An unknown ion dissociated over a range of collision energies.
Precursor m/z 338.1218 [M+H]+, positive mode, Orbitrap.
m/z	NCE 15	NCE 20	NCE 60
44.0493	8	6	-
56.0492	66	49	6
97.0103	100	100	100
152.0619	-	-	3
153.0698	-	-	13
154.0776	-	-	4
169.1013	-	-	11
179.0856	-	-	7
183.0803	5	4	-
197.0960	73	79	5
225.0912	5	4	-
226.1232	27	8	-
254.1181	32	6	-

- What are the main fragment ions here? 254.1181 C16H16NO2+, 226.1232 C15H16NO+, 197.0960 C14H13O+, 169.1013 C13H13+, 153.0698 C12H9+, 97.0103 C5H5S+, 56.0492 C3H6N+
- Proposed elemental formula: C20H19NO2S
- Structural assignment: CC(Oc1ccc(-c2ccccc2)cc1)C(=O)NCc1cccs1
- Best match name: 2-([1,1'-biphenyl]-4-yloxy)-N-(2-thienylmethyl)propanamide
